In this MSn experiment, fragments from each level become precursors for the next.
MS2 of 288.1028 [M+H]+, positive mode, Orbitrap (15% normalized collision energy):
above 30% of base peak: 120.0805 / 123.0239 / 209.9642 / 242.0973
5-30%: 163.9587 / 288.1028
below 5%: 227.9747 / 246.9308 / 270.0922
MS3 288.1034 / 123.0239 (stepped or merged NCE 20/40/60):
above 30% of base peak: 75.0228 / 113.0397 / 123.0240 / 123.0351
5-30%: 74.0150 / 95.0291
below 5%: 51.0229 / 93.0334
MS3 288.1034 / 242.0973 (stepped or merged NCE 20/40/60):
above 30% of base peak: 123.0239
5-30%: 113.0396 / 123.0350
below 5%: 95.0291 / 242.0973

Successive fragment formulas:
C16H15FNO3+, minus C9H11NO2 gives C7H4FO+
C16H15FNO3+, minus CH2O2 gives C15H13FNO+
formula: C16H14FNO3
smiles: O=C(NC(Cc1ccccc1)C(=O)O)c1ccc(F)cc1
